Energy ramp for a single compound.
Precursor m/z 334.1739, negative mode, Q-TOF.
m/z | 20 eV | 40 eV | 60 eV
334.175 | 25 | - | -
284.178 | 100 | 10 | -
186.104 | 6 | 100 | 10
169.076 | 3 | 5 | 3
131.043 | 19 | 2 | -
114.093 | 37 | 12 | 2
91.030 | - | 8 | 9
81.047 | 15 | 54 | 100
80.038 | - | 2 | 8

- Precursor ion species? [M-H]-
- Suggest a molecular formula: C18H23F2N3O
- Identify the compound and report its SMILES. CC(C)(C)CC(=O)NC(Cc1nccn1C(F)F)c1ccccc1
- Substance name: N-{2-[1-(difluoromethyl)-1H-imidazol-2-yl]-1-phenylethyl}-3,3-dimethylbutanamide
